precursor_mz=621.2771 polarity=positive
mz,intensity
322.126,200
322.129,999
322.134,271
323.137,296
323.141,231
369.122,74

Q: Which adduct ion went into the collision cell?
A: [2M+Na]+
Q: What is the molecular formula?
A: C17H18FN3O
Q: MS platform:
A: Bruker timsTOF Pro 2
Q: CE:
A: 20 eV
Q: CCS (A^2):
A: 233.2
